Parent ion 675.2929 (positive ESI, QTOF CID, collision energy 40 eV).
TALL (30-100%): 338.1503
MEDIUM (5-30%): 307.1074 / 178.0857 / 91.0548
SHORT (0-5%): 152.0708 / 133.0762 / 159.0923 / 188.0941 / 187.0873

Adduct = [2M+H]+
Formula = C19H19N3O3
Fragments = 338.1503 C19H20N3O3+, 307.1074 C18H15N2O3+, 178.0857 C10H12NO2+, 152.0708 C8H10NO2+, 91.0548 C7H7+
Rdbe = 12
Groups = amide, benzene ring
Smiles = CNC(=O)c1ccc(OC(C)c2nc(Cc3ccccc3)no2)cc1
